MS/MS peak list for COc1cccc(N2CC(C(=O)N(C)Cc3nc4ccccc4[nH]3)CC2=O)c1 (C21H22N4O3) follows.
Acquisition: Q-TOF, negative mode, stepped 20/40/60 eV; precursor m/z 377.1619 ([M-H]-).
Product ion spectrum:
strong: 160.088 [C9H10N3-]; 377.162 [C21H21N4O3-]. medium: 84.046 [C4H6NO-]; 112.041 [C5H6NO2-]; 117.046 [C7H5N2-]; 122.062 [C7H8NO-]; 124.040 [C6H6NO2-]; 130.054 [C8H6N2-].
CCS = 188.2
